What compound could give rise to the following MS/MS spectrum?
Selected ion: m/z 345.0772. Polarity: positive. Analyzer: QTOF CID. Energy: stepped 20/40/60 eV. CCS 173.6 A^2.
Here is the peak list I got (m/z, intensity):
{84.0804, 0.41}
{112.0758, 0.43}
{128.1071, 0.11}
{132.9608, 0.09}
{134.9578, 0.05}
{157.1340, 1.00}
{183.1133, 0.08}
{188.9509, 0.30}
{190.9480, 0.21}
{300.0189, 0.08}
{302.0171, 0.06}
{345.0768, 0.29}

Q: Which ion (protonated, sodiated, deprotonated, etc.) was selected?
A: [M+H]+
Q: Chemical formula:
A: C15H18Cl2N2O3
Q: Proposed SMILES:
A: CN(C)C(=O)C1CCCN(C(=O)c2c(O)cc(Cl)cc2Cl)C1
